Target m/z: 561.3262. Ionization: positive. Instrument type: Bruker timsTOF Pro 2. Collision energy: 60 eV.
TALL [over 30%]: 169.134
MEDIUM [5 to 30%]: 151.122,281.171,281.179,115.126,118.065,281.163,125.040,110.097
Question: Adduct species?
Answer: [2M+H]+
Question: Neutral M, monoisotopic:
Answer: 280.1587
Question: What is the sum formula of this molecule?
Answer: C15H21FN2O2
Question: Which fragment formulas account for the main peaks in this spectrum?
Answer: 169.134 C9H17N2O+; 151.122 C9H15N2+; 125.040 C7H6FO+; 118.065 C8H8N+; 110.097 C7H12N+
Question: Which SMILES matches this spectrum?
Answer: CNCC1CCN(C(=O)CCOc2ccccc2F)C1
Question: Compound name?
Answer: 3-(2-fluorophenoxy)-1-{3-[(methylamino)methyl]pyrrolidin-1-yl}propan-1-one
